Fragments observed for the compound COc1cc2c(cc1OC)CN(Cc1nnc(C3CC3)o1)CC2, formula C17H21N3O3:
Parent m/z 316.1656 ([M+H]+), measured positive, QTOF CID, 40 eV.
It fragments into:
strong (>30%): 206.118 [C12H16NO2+]
medium (5-30%): 164.084 [C8H10N3O+] 165.091 [C10H13O2+] 174.092 [C11H12NO+] 175.099 [C11H13NO+] 177.092 [C11H13O2+] 178.099 [C9H12N3O+] 179.107 [C11H15O2+] 190.086 [C11H12NO2+] 191.094 [C11H13NO2+]
weak (<5%): 146.073 [C8H8N3+] 149.060 [C9H9O2+] 160.076 [C10H10NO+] 163.075 [C10H11O2+] 176.071 [C10H10NO2+] 204.102 [C12H14NO2+]
